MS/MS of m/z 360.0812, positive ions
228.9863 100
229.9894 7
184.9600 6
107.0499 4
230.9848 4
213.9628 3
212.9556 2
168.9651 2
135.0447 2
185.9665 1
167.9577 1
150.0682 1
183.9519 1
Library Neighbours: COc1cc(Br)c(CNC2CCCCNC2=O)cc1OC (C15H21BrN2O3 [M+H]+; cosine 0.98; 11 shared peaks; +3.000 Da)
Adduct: [M+H]+
Formula: C15H22BrNO4
Fragments: 228.9863 C9H10BrO2+; 213.9628 C8H7BrO2+; 184.9600 C7H6BrO+; 107.0499 C7H7O+
Diagnostic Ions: 107.0499 = hydroxybenzyl
Groups: alcohol, methoxy, secondary amine, benzene ring, aryl bromide
Smiles: COc1cc(Br)c(CNCC2(O)CCOCC2)cc1OC
Instrument: Bruker timsTOF Pro 2
Collision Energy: 40 eV
Ccs: 178.6
